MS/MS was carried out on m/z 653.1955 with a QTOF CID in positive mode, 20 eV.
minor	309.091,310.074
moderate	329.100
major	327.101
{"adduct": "[2M+H]+", "formula": "C14H18N2O5S", "precursor_ion": "C28H37N4O10S2+", "smiles": "Cc1ccc(S(=O)(=O)N2CCCC(C(=O)O)C2)cc1C(N)=O"}
